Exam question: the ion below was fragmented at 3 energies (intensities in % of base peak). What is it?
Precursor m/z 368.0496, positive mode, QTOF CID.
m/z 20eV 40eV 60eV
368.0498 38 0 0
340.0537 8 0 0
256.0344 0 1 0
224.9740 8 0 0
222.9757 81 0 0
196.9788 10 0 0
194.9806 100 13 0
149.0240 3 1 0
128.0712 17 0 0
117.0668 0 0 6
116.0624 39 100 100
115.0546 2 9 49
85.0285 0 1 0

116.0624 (C9H8+) becomes the base peak at high energy, while 194.9806 (C9H8Br+) holds that role at low energy.
{"adduct": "[M+H]+", "fragments": "222.9757 C10H8BrO+; 194.9806 C9H8Br+; 128.0712 C6H10NO2+; 116.0624 C9H8+; 115.0546 C9H7+", "formula": "C16H18BrNO4", "smiles": "O=C(O)CC1CN(C(=O)C2(c3ccc(Br)cc3)CC2)CCO1"}
